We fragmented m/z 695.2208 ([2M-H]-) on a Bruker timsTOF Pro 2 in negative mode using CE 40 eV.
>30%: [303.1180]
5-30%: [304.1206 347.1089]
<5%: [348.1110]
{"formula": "C17H20N2O4S", "precursor_ion": "C34H39N4O8S2-"}
